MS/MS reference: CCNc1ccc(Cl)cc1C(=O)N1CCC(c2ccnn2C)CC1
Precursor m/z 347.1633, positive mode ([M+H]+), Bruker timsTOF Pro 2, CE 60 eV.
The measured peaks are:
S, above 30% of base peak: 164.0264
M, 5-30%: 128.0499,129.0568,140.0266
W, below 5%: 119.0735,117.0578,101.0389,118.0651
